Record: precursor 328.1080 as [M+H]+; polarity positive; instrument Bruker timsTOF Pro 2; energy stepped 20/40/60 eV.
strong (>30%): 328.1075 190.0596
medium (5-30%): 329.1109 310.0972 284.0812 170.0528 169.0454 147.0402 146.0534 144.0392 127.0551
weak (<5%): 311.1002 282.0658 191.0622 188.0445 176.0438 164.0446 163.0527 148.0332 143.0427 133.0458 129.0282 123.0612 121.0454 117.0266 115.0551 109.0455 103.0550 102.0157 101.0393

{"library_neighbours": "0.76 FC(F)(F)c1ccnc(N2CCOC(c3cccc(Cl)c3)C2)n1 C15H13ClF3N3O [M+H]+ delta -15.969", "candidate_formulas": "C15H13F4N3O (+3.8 ppm), C14H15F2N3O4 (-7.2 ppm), C8H10F5N9 (+8.5 ppm); 59 CHNOPSFCl formulas within 10 ppm", "formula": "C15H13F4N3O", "fragments": "310.0972 C15H12F4N3+; 284.0812 C13H10F4N3+; 282.0658 C13H8F4N3+; 170.0528 C7H6F2N3+; 127.0551 C7H8FO+", "neutral_losses": "H2O (water) to 310.0972", "smiles": "Fc1ccc(C2CN(c3nccc(C(F)(F)F)n3)CCO2)cc1"}
